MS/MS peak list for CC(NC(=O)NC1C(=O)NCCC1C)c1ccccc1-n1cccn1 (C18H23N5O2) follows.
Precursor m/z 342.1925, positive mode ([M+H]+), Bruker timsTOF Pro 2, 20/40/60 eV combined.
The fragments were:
84.0811 / 59 C5H10N+;
103.0546 / 5 C8H7+;
111.0921 / 8 C6H11N2+;
129.1027 / 100 C6H13N2O+;
144.0808 / 9;
156.0689 / 13 C10H8N2+;
171.0923 / 74 C11H11N2+;
214.0982 / 10 C12H12N3O+
Collision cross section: 181.3
